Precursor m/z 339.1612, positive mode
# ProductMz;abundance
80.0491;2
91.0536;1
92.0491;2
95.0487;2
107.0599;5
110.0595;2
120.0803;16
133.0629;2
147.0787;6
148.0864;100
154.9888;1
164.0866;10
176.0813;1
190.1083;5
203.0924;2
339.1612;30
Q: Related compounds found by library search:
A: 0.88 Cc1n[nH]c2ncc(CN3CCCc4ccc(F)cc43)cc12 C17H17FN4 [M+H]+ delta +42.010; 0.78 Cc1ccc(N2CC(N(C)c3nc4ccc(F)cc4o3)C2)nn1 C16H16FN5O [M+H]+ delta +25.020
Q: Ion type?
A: [M+H]+
Q: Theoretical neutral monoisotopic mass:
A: 338.1543
Q: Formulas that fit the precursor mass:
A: C9H17F3N10O (+0.1 ppm), C19H19FN4O (-1.1 ppm), C14H19F5N4 (+2.8 ppm); 24 CHNOPSFCl formulas within 5 ppm
Q: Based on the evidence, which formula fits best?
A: C19H19FN4O
Q: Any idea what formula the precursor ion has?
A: C19H20FN4O+
Q: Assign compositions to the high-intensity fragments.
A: 164.0866 C10H11FN+, 148.0864 C8H10N3+, 147.0787 C8H9N3+
Q: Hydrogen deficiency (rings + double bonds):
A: 12
Q: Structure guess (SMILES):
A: Cc1cc(C(=O)N2CCc3cc(F)cc(C)c3C2)c2c(C)[nH]nc2n1
Q: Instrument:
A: Orbitrap ID-X
Q: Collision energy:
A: NCE 20/45/60 merged
